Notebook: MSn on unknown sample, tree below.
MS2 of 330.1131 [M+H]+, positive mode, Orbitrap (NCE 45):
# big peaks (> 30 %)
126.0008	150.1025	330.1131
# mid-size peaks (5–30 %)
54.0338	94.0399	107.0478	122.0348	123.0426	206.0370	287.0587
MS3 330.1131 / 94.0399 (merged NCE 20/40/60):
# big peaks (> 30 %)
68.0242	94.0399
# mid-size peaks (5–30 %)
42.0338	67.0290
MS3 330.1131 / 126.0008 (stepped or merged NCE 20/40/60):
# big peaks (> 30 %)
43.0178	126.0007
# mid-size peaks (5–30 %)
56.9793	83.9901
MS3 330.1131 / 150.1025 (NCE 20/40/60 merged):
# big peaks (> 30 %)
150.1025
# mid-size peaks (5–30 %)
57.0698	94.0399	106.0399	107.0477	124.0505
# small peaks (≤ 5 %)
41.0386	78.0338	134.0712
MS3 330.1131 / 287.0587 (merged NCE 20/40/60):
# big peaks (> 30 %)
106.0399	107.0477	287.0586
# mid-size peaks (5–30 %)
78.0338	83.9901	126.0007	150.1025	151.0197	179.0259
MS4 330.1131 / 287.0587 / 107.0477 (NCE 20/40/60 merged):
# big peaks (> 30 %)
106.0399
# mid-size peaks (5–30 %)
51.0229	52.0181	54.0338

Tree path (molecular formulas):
C14H16N7OS+, minus C3H7 gives C11H9N7OS+
Q: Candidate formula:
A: C14H15N7OS
Q: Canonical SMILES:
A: Cc1cc(-c2nn3c(-c4cc(CC(C)C)[nH]n4)nnc3s2)no1
